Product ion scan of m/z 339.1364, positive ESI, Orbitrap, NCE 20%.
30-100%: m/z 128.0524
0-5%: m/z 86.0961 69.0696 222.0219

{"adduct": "[M+H]+", "formula": "C16H22N2O4S", "fragments": "128.0524 C6H10NS+", "smiles": "COC(=O)c1cc(OC)c(OC)cc1NC(=S)N1CCCCC1", "name": "methyl 4,5-dimethoxy-2-(piperidine-1-carbothioylamino)benzoate"}
